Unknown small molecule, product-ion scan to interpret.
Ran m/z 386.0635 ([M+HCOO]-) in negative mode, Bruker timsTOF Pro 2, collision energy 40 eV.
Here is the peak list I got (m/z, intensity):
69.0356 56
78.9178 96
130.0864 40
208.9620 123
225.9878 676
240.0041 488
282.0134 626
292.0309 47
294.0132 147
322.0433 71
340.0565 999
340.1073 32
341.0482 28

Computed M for [M+HCOO]-: 386.0635 - 44.9982 = 341.0653
Allowing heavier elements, C15H20BrNO3 fits at +7.7 ppm (RDBE 6).
Explained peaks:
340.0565 C15H19BrNO3-, loss of formic acid from the adduct (CH2O2)
294.0132 C13H13BrNO2-, loss of C3H8O3
282.0134 C12H13BrNO2-, loss of C4H8O3
240.0041 C10H11BrNO-, loss of C6H10O4
225.9878 C9H9BrNO-, loss of C7H12O4
208.9620 C9H6BrO-, loss of C7H15NO4
78.9178 Br-, loss of C16H21NO5; bromide
Q: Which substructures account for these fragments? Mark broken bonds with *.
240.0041 *CNC(=O)CCc1ccc(Br)cc1
225.9878 *NC(=O)CCc1ccc(Br)cc1
208.9620 *C(=O)CCc1ccc(Br)cc1
Note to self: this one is O=C(CCc1ccc(Br)cc1)NCC1(O)CCOCC1, C15H20BrNO3.
